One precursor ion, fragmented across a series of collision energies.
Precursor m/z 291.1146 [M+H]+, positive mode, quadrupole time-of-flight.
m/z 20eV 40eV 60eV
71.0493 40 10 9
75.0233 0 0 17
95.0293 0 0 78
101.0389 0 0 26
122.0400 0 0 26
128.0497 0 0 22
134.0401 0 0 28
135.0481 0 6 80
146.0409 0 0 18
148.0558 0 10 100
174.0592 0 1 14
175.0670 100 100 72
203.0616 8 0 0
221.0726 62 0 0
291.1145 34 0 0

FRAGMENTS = 221.0726 C11H10FN2O2+, 175.0670 C10H8FN2+, 174.0592 C10H7FN2+, 146.0409 C9H5FN+, 128.0497 C9H6N+, 95.0293 C6H4F+, 75.0233 C6H3+, 71.0493 C4H7O+
FORMULA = C15H15FN2O3
SMILES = O=C(Cc1ccn(-c2ccc(F)cc2)n1)OC1CCOC1
NAME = oxolan-3-yl 2-[1-(4-fluorophenyl)-1H-pyrazol-3-yl]acetate
